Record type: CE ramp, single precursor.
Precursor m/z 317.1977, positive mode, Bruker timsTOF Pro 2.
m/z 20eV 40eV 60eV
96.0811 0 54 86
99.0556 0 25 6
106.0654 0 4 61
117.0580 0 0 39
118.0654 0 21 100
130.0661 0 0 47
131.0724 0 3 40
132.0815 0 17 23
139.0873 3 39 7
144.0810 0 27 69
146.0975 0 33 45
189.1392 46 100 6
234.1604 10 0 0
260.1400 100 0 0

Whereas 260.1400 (C14H18N3O2+) is the most intense fragment under gentle conditions, 118.0654 (C8H8N+) prevails under harsh ones.
Which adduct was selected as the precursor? [M+H]+
What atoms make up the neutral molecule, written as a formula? C17H24N4O2
Annotated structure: CC(C(=O)NC(=O)NC1CC1)N1CCC(Nc2ccccc2)C1
